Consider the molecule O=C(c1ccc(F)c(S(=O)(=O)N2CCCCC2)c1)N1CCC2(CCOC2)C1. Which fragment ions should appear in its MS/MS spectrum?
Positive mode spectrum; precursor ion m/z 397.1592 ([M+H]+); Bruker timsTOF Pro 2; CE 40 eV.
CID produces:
#m/z Int. ion
82.0655 23 C5H8N+
83.0734 31 C5H9N+
84.0811 507 C5H10N+
95.0293 35 C6H4F+
110.0965 21 C7H12N+
123.0248 229 C7H4FO+
139.0200 110
151.0306 49
186.9867 276 C7H4FO3S+
206.0981 24 C12H13FNO+
216.0139 21 C8H7FNO3S+
222.0937 36
248.1086 56 C14H15FNO2+
249.1158 58
250.0537 93 C12H12NO3S+
250.1231 37
270.0605 999 C12H13FNO3S+
333.1977 41
341.0969 24 C15H18FN2O4S+
397.1609 564 C19H26FN2O4S+
